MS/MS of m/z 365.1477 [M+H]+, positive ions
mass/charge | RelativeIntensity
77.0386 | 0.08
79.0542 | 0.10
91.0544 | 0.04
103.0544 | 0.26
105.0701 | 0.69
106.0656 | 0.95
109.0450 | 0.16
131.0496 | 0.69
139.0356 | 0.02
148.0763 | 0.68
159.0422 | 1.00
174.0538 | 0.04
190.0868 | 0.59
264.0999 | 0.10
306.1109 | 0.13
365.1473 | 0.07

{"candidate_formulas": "C15H29N2O2PS2 (-1.1 ppm), C19H19F3N2O2 (+1.5 ppm), C8H23Cl2FN10O (-3.6 ppm), C15H25ClF4O3 (-6.6 ppm), C9H23F3N8S2 (-9.6 ppm); 97 CHNOPSFCl formulas within 10 ppm", "formula": "C19H19F3N2O2", "smiles": "CC(=O)NC(CC(=O)NCc1ccc(C(F)(F)F)cc1)c1ccccc1", "instrument": "Bruker timsTOF Pro 2", "collision_energy": "20/40/60 eV combined", "ccs": "190.2"}
